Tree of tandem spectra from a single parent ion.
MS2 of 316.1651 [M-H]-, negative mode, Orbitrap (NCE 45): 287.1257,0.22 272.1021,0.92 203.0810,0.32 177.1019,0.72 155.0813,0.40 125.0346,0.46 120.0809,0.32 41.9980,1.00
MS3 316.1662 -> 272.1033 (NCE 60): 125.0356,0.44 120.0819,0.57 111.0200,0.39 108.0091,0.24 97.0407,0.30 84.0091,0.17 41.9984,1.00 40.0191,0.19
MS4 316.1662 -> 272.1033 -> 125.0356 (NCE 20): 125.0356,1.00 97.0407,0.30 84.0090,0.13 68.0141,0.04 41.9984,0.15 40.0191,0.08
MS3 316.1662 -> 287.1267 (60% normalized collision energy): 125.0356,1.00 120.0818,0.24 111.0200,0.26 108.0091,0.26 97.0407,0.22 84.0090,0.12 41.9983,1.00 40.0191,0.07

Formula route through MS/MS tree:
C17H22N3O3- -(C3H8)-> C14H14N3O3- -(C9H9NO)-> C5H5N2O2-
C17H22N3O3- -(C2H5)-> C15H17N3O3-
- Elemental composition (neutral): C17H23N3O3
- Give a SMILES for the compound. CCC1(CC)NC(=O)N(CC(=O)Nc2cc(C)cc(C)c2)C1=O
- Compound: 2-(4,4-diethyl-2,5-dioxoimidazolidin-1-yl)-N-(3,5-dimethylphenyl)acetamide
